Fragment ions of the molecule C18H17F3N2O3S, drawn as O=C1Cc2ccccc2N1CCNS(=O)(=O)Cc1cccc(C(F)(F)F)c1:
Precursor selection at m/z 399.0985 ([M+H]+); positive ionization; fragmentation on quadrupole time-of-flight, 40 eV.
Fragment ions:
    109.0459:4
    117.0588:3
    130.0653:2
    132.0816:29
    159.0424:100
    160.0764:27
    318.1102:2
